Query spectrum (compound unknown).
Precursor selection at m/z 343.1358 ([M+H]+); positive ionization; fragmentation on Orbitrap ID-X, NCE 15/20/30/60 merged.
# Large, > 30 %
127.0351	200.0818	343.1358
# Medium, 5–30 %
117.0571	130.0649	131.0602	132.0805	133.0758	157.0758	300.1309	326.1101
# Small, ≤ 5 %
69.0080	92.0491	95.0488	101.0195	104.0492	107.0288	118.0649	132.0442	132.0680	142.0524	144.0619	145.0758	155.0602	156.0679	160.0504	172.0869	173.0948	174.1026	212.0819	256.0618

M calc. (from [M+H]+): 343.1358 - 1.0073 = 342.1285 Da
Formula: C18H16F2N4O, -2.0 ppm, RDBE 12 (one of 33 candidates at 5 ppm).
Going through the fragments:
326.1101 C18H14F2N3O+, loss of ammonia (H3N)
200.0818 C11H10N3O+, loss of C7H7F2N
174.1026 C10H12N3+, loss of C8H5F2NO
173.0948 C10H11N3+, loss of C8H6F2NO
172.0869 C10H10N3+, loss of C8H7F2NO
157.0758 C10H9N2+, loss of C8H8F2N2O
127.0351 C7H5F2+, loss of C11H12N4O
Suggested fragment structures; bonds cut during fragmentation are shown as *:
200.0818 *C(=O)Nc1cc(C)n(-c2ccccc2)n1
174.1026 *Nc1cc(C)n(-c2ccccc2)n1
173.0948 *Nc1cc(C)n(-c2ccccc2)n1
172.0869 *Nc1cc(C)n(-c2ccccc2)n1
Assigned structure C(NC(=O)Nc1cc(C)n(-c2ccccc2)n1)c1ccc(F)c(F)c1; molecular formula C18H16F2N4O.
